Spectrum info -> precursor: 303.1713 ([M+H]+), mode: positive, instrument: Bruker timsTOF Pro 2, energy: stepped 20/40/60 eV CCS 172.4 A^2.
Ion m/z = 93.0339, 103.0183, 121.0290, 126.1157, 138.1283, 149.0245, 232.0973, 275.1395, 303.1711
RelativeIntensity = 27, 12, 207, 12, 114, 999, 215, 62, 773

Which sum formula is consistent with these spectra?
C17H22N2O3
Output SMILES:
CC1C(N2CCCC2)CCN1C(=O)c1ccc(C(=O)O)cc1
